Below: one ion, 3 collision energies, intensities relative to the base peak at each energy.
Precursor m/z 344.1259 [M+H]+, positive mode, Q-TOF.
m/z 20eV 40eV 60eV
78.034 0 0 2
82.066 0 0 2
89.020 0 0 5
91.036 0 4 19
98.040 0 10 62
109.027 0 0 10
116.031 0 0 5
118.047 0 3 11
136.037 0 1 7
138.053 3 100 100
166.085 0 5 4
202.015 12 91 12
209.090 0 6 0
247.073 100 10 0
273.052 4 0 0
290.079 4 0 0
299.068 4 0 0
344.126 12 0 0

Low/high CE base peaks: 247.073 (C7H14F3N2O2S+) / 138.053 (C5H7F3N+).
1. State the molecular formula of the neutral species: C12H20F3N3O3S
2. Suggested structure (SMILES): CN(C)S(=O)(=O)C1CN(C(=O)NC2CCC2)CC1C(F)(F)F
